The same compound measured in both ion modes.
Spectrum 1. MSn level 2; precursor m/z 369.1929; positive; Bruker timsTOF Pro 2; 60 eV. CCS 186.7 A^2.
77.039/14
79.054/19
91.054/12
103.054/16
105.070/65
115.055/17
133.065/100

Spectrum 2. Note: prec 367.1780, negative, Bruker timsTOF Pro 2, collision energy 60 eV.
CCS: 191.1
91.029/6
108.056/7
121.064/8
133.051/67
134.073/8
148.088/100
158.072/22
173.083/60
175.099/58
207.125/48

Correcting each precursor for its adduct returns 368.1856 from 369.1929 as [M+H]+; 368.1853 from 367.1780 as [M-H]-.
{"formula": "C20H24N4O3", "fragments": "from the [M-H]- precursor, 207.125 C10H15N4O-, 175.099 C9H11N4-, 173.083 C9H9N4-, 148.088 C8H10N3-, 133.051 C6H5N4-", "smiles": "C1CC1c1n[nH]c(C2CC(OC)CN2C(=O)C2OCCc3ccccc32)n1"}
